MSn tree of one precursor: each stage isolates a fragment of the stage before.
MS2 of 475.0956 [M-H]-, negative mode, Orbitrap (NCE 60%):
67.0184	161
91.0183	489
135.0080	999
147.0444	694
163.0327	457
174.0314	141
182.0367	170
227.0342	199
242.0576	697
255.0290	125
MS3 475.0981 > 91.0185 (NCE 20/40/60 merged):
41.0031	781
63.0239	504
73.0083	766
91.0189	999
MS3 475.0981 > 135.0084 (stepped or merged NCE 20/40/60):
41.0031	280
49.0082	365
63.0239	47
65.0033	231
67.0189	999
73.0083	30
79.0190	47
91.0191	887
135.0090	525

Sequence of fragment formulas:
C25H19N2O6S- -(C19H16N2O5S)-> C6H3O-
C25H19N2O6S- -(C18H16N2O3S)-> C7H3O3-
Formula	C25H20N2O6S
Smiles	COc1ccc(OC)c(C2C(C(=O)c3ccco3)=C(O)C(=O)N2c2nc3ccc(C)cc3s2)c1
Name	5-(2,5-dimethoxyphenyl)-4-(2-furoyl)-3-hydroxy-1-(6-methyl-1,3-benzothiazol-2-yl)-1,5-dihydro-2H-pyrrol-2-one
